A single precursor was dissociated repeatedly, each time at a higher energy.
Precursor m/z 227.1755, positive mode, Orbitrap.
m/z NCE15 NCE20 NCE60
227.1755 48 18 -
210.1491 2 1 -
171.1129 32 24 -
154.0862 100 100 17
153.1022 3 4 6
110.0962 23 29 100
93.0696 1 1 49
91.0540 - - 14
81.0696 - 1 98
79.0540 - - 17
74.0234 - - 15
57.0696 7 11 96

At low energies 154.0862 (C8H12NO2+) dominates the spectrum; 110.0962 (C7H12N+) does so at high energies.
Q: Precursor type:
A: [M+H]+
Q: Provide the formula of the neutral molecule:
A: C12H22N2O2
Q: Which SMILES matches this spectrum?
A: CC(C)(C)OC(=O)N1CC2CC(N)CC2C1
